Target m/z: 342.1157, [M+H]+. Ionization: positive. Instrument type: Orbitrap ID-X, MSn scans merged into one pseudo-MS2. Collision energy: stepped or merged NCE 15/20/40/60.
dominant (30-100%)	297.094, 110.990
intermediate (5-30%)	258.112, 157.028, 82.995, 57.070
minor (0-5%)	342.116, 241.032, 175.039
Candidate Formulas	C19H19NO3S (-0.4 ppm), C7H19F4N7S2 (+1.4 ppm), C19H17ClFN3 (-3.2 ppm); 33 CHNOPSFCl formulas within 5 ppm
Formula	C19H19NO3S
Fragments	297.094 C18H17O2S+; 258.112 C15H16NO3+; 157.028 C10H5O2+; 110.990 C5H3OS+; 82.995 C4H3S+; 57.070 C4H9+
Neutral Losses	CH3NO (formamide (or NH3 + CO)) to 297.094
Smiles	CC(C)(C)c1ccc(C2NC(=O)C(O)=C2C(=O)c2cccs2)cc1
